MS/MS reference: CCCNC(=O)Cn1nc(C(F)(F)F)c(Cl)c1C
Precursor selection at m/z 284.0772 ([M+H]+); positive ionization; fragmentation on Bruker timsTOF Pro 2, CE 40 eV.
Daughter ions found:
(133.0263 9)|(141.0265 10)|(147.0126 16)|(177.0031 19) C6H4ClF2N2+|(197.0094 100) C6H5ClF3N2+|(204.0137 19) C7H5ClF2N3+
Collision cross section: 158.3
